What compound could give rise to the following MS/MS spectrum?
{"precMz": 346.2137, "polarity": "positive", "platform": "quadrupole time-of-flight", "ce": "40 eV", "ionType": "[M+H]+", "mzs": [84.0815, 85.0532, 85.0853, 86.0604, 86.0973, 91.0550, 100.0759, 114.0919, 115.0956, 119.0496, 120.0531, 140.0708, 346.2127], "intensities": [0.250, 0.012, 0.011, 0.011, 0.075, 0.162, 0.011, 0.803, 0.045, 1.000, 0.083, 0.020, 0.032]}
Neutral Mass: 345.2052
Precursor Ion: C19H28N3O3+
Fragments: 119.0496 C8H7O+; 114.0919 C6H12NO+; 84.0815 C5H10N+
Formula: C19H27N3O3
Rdbe: 8
Groups: amide; tertiary amine; benzene ring; piperazine; morpholine
Smiles: O=C(c1ccc(C)cc1)N1CCN(C(=O)C2CN(CC)CCO2)CC1
